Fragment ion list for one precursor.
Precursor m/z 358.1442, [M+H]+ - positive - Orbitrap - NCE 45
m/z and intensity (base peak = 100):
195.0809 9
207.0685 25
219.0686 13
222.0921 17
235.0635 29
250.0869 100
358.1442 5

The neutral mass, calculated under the [M+H]+ assumption, is 358.1442 - 1.0073 = 357.1369 Da.
We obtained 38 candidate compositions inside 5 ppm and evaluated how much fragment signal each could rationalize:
C23H19NO3 +1.2 ppm, 100%
C20H20FNO4 -2.0 ppm, 100%
C13H17F2N7O3 +2.3 ppm, 100%
C18H20ClN5O +3.6 ppm, 100%
Coverage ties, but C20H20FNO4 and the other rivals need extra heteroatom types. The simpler C23H19NO3 is right (+1.2 ppm; RDBE 15).
What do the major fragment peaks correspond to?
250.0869 C16H12NO2+, loss of C7H8O
235.0635 C15H9NO2+, loss of C8H11O
222.0921 C15H12NO+, loss of C8H8O2
219.0686 C15H9NO+, loss of C8H11O2
207.0685 C14H9NO+, loss of C9H11O2
Our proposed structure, COc1ccc(C(=C2C(=O)Nc3ccccc32)c2ccc(OC)cc2)cc1, matches the formula C23H19NO3.
